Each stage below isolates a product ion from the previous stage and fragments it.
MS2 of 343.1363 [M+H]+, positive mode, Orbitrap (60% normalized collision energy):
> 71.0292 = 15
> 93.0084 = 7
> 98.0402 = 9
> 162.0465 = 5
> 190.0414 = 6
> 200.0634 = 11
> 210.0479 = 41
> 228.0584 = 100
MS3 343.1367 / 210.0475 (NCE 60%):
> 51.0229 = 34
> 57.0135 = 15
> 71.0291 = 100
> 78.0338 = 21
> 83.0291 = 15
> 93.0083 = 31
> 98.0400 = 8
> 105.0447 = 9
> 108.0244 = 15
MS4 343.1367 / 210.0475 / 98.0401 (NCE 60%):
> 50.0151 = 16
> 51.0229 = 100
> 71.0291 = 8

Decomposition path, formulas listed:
C18H17F2N4O+, minus C9H11N gives C9H6F2N3O+
{"formula": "C18H16F2N4O", "smiles": "Cc1cc(C(F)F)n2ncc(C(=O)N3CCc4ccccc4C3)c2n1"}
